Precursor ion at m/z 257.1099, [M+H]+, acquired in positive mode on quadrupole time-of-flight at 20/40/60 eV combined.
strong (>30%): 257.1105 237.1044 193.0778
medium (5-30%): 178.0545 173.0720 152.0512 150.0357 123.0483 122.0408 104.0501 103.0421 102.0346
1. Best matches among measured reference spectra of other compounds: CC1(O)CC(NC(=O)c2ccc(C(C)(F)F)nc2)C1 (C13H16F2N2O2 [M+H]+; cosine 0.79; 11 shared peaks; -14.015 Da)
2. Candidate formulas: C12H14F2N2O2 (+1.1 ppm), C15H16N2S (-3.1 ppm), C9H15F3N2O3 (-3.3 ppm), C8H21N2O3PS (+6.1 ppm); 16 CHNOPSFCl formulas within 10 ppm
3. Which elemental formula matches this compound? C12H14F2N2O2
4. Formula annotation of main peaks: 237.1044 C12H14FN2O2+, 152.0512 C8H7FNO+, 123.0483 C7H6FN+, 103.0421 C7H5N+
5. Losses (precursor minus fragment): FH (hydrogen fluoride) to 237.1044
6. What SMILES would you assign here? C1C(O)CC1NC(=O)c1ccc(C(C)(F)F)nc1
7. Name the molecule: 6-(1,1-difluoroethyl)-N-[(1s,3s)-3-hydroxycyclobutyl]pyridine-3-carboxamide
